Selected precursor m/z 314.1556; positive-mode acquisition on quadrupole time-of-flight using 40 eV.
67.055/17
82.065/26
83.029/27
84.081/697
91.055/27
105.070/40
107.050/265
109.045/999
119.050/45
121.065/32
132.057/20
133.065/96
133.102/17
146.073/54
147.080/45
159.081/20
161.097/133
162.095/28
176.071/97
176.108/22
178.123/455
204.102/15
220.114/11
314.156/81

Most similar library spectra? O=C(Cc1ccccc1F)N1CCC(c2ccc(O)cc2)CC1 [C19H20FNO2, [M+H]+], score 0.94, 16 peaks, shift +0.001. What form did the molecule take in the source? [M+H]+. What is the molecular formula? C19H20FNO2. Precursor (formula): C19H21FNO2+. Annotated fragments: 176.071 C10H10NO2+; 161.097 C11H13O+; 109.045 C7H6F+; 107.050 C7H7O+; 84.081 C5H10N+. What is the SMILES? O=C(Cc1cccc(F)c1)N1CCC(c2ccc(O)cc2)CC1.
